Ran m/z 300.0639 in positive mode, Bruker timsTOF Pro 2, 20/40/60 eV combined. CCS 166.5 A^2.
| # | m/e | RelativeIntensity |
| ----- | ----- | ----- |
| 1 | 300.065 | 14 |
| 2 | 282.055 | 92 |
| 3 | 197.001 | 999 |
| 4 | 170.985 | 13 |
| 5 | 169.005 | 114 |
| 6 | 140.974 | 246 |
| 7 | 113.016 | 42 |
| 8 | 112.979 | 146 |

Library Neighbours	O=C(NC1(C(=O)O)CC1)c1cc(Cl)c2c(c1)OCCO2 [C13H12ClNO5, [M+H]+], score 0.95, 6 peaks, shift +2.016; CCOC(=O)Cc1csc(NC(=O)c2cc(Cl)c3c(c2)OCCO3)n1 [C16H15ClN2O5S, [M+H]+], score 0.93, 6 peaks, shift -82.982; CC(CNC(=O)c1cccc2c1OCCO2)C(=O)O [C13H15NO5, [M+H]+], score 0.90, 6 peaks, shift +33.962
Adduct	[M+H]+
Candidate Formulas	C10H15ClFNO6 (-1.9 ppm), C13H14ClNO5 (+1.9 ppm), C12H14NO6P (+2.5 ppm), C10H16F2NO3PS (+3.2 ppm); 53 CHNOPSFCl formulas within 10 ppm
Formula	C13H14ClNO5
Fragments	197.001 C9H6ClO3+; 140.974 C6H2ClO2+; 112.979 C5H2ClO+
Groups	carboxylic acid, amide, benzene ring, aryl chloride
Smiles	C1COc2c(Cl)cc(C(=O)NCC(C)C(=O)O)cc2O1
Name	3-[(8-chloro-2,3-dihydro-1,4-benzodioxin-6-yl)formamido]-2-methylpropanoic acid
